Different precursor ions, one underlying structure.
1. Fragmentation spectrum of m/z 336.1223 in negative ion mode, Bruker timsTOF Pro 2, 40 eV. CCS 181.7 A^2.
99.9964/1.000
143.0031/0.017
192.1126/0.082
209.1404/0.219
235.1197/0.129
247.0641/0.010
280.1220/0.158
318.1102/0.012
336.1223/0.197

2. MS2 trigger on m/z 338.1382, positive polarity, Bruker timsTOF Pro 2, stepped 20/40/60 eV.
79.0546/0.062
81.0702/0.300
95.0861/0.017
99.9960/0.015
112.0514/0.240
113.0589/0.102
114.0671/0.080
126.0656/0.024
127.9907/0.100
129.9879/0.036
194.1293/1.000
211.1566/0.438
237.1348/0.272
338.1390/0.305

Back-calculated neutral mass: 337.1296 from 336.1223 as [M-H]-; 337.1309 from 338.1382 as [M+H]+.
{"formula": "C15H20ClN5O2", "fragments": "from the [M+H]+ precursor, 237.1348 C11H17N4O2+, 211.1566 C10H19N4O+, 194.1293 C10H16N3O+, 112.0514 C4H6N3O+, 81.0702 C6H9+", "smiles": "Cn1c(CC2CCCCC2NC(=O)c2cc(Cl)c[nH]2)n[nH]c1=O"}
